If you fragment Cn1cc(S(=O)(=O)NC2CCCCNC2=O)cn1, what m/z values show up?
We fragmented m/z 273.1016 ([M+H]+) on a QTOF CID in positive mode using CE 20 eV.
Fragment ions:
Masse 83.0611, Int. 16 = C4H7N2+; Masse 84.0814, Int. 10 = C5H10N+; Masse 111.0924, Int. 6 = C6H11N2+; Masse 129.0122, Int. 9 = C4H5N2OS+; Masse 145.0074, Int. 21 = C4H5N2O2S+; Masse 163.0543, Int. 5 = C5H11N2O2S+; Masse 191.0492, Int. 100 = C6H11N2O3S+; Masse 227.0966, Int. 5 = C9H15N4OS+; Masse 228.0804, Int. 4 = C9H14N3O2S+; Masse 255.0914, Int. 11 = C10H15N4O2S+; Masse 273.1023, Int. 4 = C10H17N4O3S+
